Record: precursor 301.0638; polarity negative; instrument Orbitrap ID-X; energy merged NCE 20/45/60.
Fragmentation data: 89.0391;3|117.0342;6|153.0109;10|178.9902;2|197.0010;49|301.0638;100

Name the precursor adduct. [M-H]-
If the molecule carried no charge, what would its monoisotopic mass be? 302.0710
Calculated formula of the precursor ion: C17H14ClO3-
To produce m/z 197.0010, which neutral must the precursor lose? C8H8
Formula: C17H15ClO3
Can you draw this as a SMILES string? O=C(C=Cc1ccc(Cl)c(O)c1)OCCc1ccccc1
